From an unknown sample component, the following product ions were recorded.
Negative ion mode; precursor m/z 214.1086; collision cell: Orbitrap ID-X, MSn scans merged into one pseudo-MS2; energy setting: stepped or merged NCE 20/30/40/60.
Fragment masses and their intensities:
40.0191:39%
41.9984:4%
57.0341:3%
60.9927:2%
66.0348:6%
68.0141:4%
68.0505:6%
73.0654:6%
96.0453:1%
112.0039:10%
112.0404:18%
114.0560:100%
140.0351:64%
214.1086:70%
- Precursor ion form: [M-H]-
- MONOISOTOPIC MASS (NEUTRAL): 215.1158
- What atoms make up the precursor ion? C10H16NO4-
- Fragment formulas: 140.0351 C6H6NO3-; 114.0560 C5H8NO2-; 112.0404 C5H6NO2-; 112.0039 C4H2NO3-; 40.0191 C2H2N-
- Fragment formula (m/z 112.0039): C4H2NO3-
- Neutral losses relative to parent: C5H8O2 (a Boc group, as isobutene + CO2) to 114.0560
- Characteristic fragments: 41.9984 = cyanate
- Best-fit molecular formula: C10H17NO4
- What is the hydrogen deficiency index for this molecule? 3
- Assigned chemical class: Organic acids and derivatives > Carboxylic acids and derivatives > Amino acids, peptides, and analogues
- Key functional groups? carboxylic acid, carbamate, pyrrolidine
- Propose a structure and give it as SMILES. C1CC(C(=O)O)N(C(=O)OC(C)(C)C)C1
- Any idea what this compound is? N-Boc-D-proline
